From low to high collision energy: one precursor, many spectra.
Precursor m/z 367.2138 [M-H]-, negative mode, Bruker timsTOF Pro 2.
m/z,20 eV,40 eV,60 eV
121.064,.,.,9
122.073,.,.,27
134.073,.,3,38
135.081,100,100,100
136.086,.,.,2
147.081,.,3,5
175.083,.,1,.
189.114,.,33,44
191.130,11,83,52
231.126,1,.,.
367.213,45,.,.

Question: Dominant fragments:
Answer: 191.130 C10H15N4-, 189.114 C10H13N4-, 135.081 C9H11O-, 134.073 C7H8N3-, 122.073 C6H8N3-
Question: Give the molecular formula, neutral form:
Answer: C21H28N4O2
Question: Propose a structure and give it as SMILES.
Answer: Cc1cc(C)c(OCC(=O)N2CCCC(c3n[nH]c(C4CC4)n3)C2)c(C)c1
